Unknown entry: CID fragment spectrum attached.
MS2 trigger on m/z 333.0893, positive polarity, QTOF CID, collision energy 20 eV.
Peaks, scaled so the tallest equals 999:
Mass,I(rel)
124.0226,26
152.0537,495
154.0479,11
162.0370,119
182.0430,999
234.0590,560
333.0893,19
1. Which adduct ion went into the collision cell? [M+H]+
2. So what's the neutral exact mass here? 332.0806
3. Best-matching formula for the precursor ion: C14H16F3N2O2S+
4. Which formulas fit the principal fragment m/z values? 234.0590 C12H12NO2S+, 162.0370 C9H8NS+
5. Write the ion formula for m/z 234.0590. C12H12NO2S+
6. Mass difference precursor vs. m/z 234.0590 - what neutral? C2H4F3N
7. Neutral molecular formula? C14H15F3N2O2S
8. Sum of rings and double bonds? 7
9. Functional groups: amide; thioether; benzene ring; trifluoromethyl
10. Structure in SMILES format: O=C(CCC(=O)N1CCSc2ccccc21)NCC(F)(F)F
